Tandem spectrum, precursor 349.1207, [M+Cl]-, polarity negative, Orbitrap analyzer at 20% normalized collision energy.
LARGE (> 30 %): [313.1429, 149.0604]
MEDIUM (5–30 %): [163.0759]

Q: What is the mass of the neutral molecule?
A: 314.1518
Q: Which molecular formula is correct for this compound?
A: C19H22O4
Q: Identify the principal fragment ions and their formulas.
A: 313.1429 C19H21O4-; 163.0759 C10H11O2-; 149.0604 C9H9O2-
Q: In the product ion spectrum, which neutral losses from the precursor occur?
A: ClH (hydrogen chloride) to 313.1429
Q: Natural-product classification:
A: Shikimates and Phenylpropanoids / Diarylheptanoids / Linear diarylheptanoids
Q: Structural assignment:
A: O=C(CCc1ccc(O)cc1)CC(O)CCc1ccc(O)cc1
Q: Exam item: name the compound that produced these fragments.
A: Platyphyllonol
Q: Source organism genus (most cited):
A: Alnus
